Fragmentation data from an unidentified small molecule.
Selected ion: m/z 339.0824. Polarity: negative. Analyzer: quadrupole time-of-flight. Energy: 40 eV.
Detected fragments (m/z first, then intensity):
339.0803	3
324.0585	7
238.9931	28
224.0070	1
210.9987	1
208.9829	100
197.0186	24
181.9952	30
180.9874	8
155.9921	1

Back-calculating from [M-H]-, 339.0824 + 1.0073 yields a neutral mass of 340.0897 Da.
formula_candidates=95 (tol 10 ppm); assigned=C15H17FN2O4S; error=+1.1 ppm; rdbe=8
Can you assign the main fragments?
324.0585 C14H13FN2O4S-, loss of a methyl radical (CH3)
238.9931 C9H4FN2O3S-, loss of C6H12O
208.9829 C8H2FN2O2S-, loss of C7H14O2
197.0186 C8H6FN2OS-, loss of C7H10O3
180.9874 C7H2FN2OS-, loss of C8H14O3
Portions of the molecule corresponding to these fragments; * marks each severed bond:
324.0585 *Oc1cc(F)cc2sc(NC(=O)COCC3CCOC3)nc12
238.9931 *OCC(=O)Nc1nc2c(O*)cc(F)cc2s1
208.9829 *Oc1cc(F)cc2sc(NC(*)=O)nc12
197.0186 *Nc1nc2c(OC)cc(F)cc2s1
Hence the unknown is COc1cc(F)cc2sc(NC(=O)COCC3CCOC3)nc12, corresponding to C15H17FN2O4S.
